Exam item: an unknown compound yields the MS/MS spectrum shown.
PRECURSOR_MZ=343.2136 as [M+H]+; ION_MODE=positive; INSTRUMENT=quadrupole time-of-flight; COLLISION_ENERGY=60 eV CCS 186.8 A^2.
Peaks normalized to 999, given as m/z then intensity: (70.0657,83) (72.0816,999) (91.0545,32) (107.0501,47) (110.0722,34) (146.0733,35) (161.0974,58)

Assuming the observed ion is [M+H]+, M is 343.2136 - 1.0073 = 342.2063 Da.
Of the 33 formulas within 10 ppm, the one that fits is C19H26N4O2 (+2.2 ppm, RDBE 9).
My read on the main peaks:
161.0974 C11H13O+, loss of C8H14N4O
110.0722 C5H8N3+, loss of C14H19NO2
107.0501 C7H7O+, loss of C12H20N4O
91.0545 C7H7+, loss of C12H20N4O2; benzyl/tropylium
72.0816 C4H10N+, loss of C15H17N3O2
70.0657 C4H8N+, loss of C15H19N3O2
It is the C19H26N4O2 compound drawn as CN(C)CCn1ccc(NC(=O)C2CC(C)(C)Oc3ccccc32)n1.
